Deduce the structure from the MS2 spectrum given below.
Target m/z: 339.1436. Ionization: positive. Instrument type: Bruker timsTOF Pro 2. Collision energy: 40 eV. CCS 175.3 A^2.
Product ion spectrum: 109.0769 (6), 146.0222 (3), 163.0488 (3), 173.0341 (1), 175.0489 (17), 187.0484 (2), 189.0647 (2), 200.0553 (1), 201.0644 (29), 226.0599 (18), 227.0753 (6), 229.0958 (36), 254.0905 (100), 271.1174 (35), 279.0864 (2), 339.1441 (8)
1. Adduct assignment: [M+H]+
2. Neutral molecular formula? C16H17F3N4O
3. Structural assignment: FC(F)(F)c1ccnc(N2CCCC(c3noc(C4CC4)n3)C2)c1
